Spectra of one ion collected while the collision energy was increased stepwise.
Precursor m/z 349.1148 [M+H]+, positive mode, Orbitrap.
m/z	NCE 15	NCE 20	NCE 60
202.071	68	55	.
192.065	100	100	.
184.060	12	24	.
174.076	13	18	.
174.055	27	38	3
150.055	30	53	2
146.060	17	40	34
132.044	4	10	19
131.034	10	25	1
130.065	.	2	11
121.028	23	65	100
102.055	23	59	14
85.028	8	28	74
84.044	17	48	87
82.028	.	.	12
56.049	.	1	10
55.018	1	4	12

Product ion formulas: 202.071 C8H12NO5+, 184.060 C8H10NO4+, 174.076 C7H12NO4+, 150.055 C8H8NO2+, 131.034 C5H7O4+, 102.055 C4H8NO2+, 85.028 C4H5O2+, 84.044 C4H6NO+. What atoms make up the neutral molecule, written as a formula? C15H16N4O6. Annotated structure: O=C(O)CCC(NC(=O)CCn1nnc2ccccc2c1=O)C(=O)O.
